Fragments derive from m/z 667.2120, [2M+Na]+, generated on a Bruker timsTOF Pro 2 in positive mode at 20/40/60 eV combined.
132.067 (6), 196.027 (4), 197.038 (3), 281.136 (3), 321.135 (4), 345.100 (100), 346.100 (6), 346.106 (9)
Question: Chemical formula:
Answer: C14H18N4O3S
Question: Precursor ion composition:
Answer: C28H36N8NaO6S2+
Question: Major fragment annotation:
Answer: 197.038 C8H9N2O2S+
Question: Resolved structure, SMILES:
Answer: CC1CN(S(=O)(=O)c2cn(C(C)C)cn2)c2cccnc2O1
